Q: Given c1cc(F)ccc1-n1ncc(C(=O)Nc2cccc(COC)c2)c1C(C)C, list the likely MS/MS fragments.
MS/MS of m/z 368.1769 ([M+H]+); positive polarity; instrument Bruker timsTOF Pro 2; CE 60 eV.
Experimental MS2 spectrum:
#mass	intensity	ion
77.0400	26
95.0302	24	C6H4F+
104.0503	31
122.0408	35
132.0453	100
213.0464	29	C12H6FN2O+
215.0624	46	C12H8FN2O+
231.0938	28	C13H12FN2O+
CCS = 282.3
